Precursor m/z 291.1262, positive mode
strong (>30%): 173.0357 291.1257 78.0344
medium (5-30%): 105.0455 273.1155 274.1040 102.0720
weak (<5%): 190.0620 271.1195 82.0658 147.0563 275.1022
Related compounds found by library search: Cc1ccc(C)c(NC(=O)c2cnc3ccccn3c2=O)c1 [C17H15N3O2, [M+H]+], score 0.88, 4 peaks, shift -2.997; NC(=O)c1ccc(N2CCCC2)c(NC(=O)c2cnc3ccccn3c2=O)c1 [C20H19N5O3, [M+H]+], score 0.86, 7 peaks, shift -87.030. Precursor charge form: [M+H]+. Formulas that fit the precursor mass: C14H15FN4O2 (+3.5 ppm), C14H24ClO2P (-4.6 ppm), C17H14N4O (+7.5 ppm); 31 CHNOPSFCl formulas within 10 ppm. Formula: C14H15FN4O2. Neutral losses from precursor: H2O (water) to 273.1155. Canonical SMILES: O=C(NCC1CC(F)CN1)c1cnc2ccccn2c1=O. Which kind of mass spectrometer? Bruker timsTOF Pro 2. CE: stepped 20/40/60 eV.
